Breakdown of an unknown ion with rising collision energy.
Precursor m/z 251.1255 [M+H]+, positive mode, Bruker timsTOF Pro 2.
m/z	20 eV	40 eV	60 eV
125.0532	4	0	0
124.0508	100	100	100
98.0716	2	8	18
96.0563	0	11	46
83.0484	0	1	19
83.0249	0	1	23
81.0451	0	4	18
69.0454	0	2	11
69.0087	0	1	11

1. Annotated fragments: 124.0508 C5H6N3O+; 98.0716 C4H8N3+; 96.0563 C4H6N3+; 83.0249 C3H3N2O+; 81.0451 C4H5N2+; 69.0454 C3H5N2+; 69.0087 C2HN2O+
2. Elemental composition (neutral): C10H14N6O2
3. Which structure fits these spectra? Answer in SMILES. Cc1noc(C(C)NC(=O)Nc2ccnn2C)n1
